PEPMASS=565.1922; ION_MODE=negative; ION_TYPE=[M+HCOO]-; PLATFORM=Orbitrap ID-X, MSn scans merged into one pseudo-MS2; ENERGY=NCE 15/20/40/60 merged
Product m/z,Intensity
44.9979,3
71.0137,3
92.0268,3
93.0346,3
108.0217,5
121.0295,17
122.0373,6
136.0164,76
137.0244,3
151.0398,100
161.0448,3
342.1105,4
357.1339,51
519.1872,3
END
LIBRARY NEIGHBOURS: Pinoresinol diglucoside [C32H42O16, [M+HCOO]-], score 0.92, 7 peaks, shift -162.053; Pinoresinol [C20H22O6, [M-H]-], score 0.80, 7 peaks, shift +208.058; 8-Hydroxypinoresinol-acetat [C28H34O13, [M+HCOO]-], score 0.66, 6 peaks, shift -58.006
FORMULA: C26H32O11
NEUTRAL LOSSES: CH2O2 (formic acid from the adduct) to 519.1872
SMILES: COc1cc(C2OCC3C(c4ccc(OC5OC(CO)C(O)C(O)C5O)c(OC)c4)OCC23)ccc1O
NAME: Epipinoresinol-4'-O-|A-D-glucoside
REPORTED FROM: Cistanche tubulosa, Cistanche phelypaea, Balanophora japonica, Valeriana officinalis and 12 more
